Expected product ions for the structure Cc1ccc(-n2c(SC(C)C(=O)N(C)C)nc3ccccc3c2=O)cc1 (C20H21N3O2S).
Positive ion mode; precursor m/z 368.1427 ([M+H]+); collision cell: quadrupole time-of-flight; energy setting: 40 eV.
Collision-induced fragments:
major (above 30% of base peak):
174.056 146.061
moderate (5-30%):
323.085 [C18H15N2O2S+] 295.090 [C17H15N2OS+] 235.087 [C15H11N2O+] 162.001 [C8H4NOS+] 150.038
minor (below 5%):
128.050 120.045 72.081 [C4H10N+]
CCS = 187.8
